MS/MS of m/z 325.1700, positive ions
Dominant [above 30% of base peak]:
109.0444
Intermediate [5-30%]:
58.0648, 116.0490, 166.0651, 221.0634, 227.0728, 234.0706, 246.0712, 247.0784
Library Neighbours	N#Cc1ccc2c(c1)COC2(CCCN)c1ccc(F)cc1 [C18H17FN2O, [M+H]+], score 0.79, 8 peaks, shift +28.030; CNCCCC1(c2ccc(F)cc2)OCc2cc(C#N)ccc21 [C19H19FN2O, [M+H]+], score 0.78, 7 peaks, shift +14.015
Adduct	[M+H]+
Candidate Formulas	C10H19F3N8O (-2.1 ppm), C20H21FN2O (-3.3 ppm), C14H29ClN2O2S (-3.4 ppm), C14H26ClFN2O3 (+3.5 ppm), C12H23ClF2N6 (-4.2 ppm); 16 CHNOPSFCl formulas within 5 ppm
Formula	C20H21FN2O
Class	Benzenoids > Benzene and substituted derivatives > Phenylbutylamines
Smiles	C(CN(C)C)CC1(c2ccc(F)cc2)OCc2cc(C#N)ccc21
Name	Escitalopram
Instrument	Orbitrap ID-X
Collision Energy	NCE 60
